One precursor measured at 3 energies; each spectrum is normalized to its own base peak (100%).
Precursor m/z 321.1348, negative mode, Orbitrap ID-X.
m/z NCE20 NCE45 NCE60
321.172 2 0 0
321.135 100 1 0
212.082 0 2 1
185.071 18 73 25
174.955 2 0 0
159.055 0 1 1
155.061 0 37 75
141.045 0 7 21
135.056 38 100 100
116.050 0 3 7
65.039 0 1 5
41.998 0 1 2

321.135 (C18H17N4O2-) is most intense at low collision energy but is overtaken by 135.056 (C7H7N2O-) at high collision energy.
Q: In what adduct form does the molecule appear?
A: [M-H]-
Q: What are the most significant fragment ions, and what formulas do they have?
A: 185.071 C11H9N2O-, 155.061 C10H7N2-, 141.045 C9H5N2-, 135.056 C7H7N2O-
Q: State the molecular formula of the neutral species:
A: C18H18N4O2
Q: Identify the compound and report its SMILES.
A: O=C(NCCn1cnc(C2CC2)cc1=O)c1ccc2cc[nH]c2c1
